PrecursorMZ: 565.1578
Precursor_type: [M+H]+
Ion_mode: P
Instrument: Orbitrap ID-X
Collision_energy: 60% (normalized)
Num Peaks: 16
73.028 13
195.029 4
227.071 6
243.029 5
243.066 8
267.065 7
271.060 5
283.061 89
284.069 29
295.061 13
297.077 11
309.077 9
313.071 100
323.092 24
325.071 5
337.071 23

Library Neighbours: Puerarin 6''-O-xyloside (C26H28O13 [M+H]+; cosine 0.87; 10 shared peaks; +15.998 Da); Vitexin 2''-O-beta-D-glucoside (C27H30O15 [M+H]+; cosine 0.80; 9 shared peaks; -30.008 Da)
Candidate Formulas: C17H34Cl2F4N6O2S2 (+1.3 ppm), C14H32ClF3N8O6S2 (-3.8 ppm), C24H27ClF5N4O2P (+4.4 ppm), C16H32ClF3N4O10S (+4.5 ppm), C26H28O14 (+4.6 ppm); 376 CHNOPSFCl formulas within 5 ppm
Formula: C26H28O14
Fragments: 337.071 C19H13O6+, 313.071 C17H13O6+, 309.077 C18H13O5+, 297.077 C17H13O5+, 295.061 C17H11O5+, 284.069 C16H12O5+, 283.061 C16H11O5+, 73.028 C3H5O2+
Rdbe: 13
Smiles: O1C(CO)C(O)C(OC2OCC(O)C(O)C2O)C(O)C1c1c(O)cc(O)c2c(=O)c(-c3ccc(O)cc3)coc12
